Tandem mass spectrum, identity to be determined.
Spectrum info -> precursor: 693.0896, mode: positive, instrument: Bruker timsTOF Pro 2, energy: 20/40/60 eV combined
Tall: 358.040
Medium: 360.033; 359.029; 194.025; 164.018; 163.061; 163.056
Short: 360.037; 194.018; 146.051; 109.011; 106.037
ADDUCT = [2M+Na]+
NEUTRAL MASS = 335.0511
PRECURSOR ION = C26H26N10NaO4S4+
FRAGMENTS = 358.040 C13H13N5NaO2S2+; 106.037 C3H5N3Na+
FORMULA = C13H13N5O2S2
RDBE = 10
GROUPS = amide, thioether, thiophene
SMILES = C(Sc1nnc(C)n1CC(N)=O)c1ncc(-c2cccs2)o1
